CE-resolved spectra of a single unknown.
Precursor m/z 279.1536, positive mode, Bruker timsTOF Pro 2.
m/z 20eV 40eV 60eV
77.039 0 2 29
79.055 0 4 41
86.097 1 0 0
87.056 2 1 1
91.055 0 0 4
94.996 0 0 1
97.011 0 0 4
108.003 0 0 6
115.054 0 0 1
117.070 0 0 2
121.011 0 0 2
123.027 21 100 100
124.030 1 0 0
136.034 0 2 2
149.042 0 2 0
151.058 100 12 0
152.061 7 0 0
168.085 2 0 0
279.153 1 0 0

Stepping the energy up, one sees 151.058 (C9H11S+) lose its lead to 123.027 (C7H7S+).
Adduct	[M+H]+
Fragments	151.058 C9H11S+; 123.027 C7H7S+; 79.055 C6H7+; 77.039 C6H5+
Formula	C15H22N2OS
Smiles	Cc1ccc(SCCNC(=O)NC(C)C2CC2)cc1
Name	3-(1-cyclopropylethyl)-1-{2-[(4-methylphenyl)sulfanyl]ethyl}urea
